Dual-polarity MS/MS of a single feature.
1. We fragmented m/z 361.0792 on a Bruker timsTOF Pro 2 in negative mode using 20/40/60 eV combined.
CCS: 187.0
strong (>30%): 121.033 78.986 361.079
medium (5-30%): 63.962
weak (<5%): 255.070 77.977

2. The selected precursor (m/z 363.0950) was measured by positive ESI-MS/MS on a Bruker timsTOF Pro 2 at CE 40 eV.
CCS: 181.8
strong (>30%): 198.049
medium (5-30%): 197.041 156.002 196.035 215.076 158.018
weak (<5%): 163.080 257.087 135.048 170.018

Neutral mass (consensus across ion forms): 362.0865 from 361.0792 as [M-H]-, 362.0877 from 363.0950 as [M+H]+
{"formula": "C15H20ClFN2O3S", "fragments": "from the [M-H]- precursor, 121.033 C4H9O2S-; 78.986 CH3O2S-; 63.962 O2S-", "smiles": "CC(C)S(=O)(=O)CC(=O)NC1CCN(c2ccc(F)c(Cl)c2)C1", "name": "N-[1-(3-chloro-4-fluorophenyl)pyrrolidin-3-yl]-2-(propane-2-sulfonyl)acetamide"}
